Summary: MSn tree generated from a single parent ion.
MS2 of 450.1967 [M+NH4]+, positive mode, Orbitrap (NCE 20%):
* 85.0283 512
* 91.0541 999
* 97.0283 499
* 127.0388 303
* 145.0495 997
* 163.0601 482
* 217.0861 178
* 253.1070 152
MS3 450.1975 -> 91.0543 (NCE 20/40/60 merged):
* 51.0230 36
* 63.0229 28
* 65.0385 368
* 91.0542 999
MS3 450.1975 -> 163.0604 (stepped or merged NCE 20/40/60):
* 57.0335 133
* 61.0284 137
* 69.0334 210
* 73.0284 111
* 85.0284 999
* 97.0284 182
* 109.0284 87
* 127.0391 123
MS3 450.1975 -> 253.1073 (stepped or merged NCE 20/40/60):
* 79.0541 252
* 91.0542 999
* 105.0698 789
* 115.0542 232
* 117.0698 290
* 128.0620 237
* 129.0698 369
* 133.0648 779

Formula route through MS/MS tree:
C19H32NO11+ -(C12H25NO11)-> C7H7+
C19H32NO11+ -(C13H21NO6)-> C6H11O5+
C19H32NO11+ -(C6H15NO6)-> C13H17O5+
Question: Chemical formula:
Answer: C19H28O11
Question: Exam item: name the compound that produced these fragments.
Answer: Benzyl gentiobioside
Question: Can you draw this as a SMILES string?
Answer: OCC1OC(OCC2OC(OCc3ccccc3)C(O)C(O)C2O)C(O)C(O)C1O
